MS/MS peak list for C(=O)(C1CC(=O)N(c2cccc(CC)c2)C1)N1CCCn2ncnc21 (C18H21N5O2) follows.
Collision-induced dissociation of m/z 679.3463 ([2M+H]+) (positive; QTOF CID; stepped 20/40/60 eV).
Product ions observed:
125.083:121 134.096:60 179.093:196 191.094:41 207.089:149 216.102:132 340.177:999
